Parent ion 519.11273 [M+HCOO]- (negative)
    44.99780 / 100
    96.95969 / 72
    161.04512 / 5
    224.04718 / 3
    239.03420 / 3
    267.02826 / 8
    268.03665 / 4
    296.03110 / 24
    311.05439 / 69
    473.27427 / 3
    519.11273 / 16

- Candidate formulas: C23H21F2N2O5P (-2.3 ppm), C23H22O11 (-3.6 ppm), C10H20F6N10OS2 (-4.6 ppm); 218 CHNOPSFCl formulas within 5 ppm
- Neutral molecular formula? C23H22O11
- Which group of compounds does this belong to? Isoflavonoid O-glycosides
- Structure, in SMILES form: O(C)c1c2c(cc3occ(-c4ccc(OC5OC(CO)C(O)C(O)C5O)cc4)c(=O)c13)OCO2
- Which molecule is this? 5-Methoxy-4'-(beta-D-glucopyranosyloxy)-6,7-(methylenedioxy)isoflavone
- From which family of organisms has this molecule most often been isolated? Iridaceae
- Instrument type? Orbitrap ID-X
- CE: stepped or merged NCE 15/20/60
